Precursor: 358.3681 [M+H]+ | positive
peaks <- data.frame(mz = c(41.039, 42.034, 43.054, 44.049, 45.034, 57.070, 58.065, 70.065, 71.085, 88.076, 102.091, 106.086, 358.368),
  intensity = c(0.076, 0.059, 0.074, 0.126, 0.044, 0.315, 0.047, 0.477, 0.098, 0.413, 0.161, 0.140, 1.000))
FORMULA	C22H47NO2
FRAGMENTS	106.086 C4H12NO2+, 102.091 C5H12NO+, 88.076 C4H10NO+, 70.065 C4H8N+, 57.070 C4H9+
CLASS	Organonitrogen compounds / Amines
GROUPS	alcohol, tertiary amine, long alkyl chain
SMILES	CCCCCCCCCCCCCCCCCCN(CCO)CCO
NAME	Stearyldiethanolamine
INSTRUMENT	Orbitrap ID-X, MSn scans merged into one pseudo-MS2
COLLISION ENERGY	NCE 20/40/60 merged
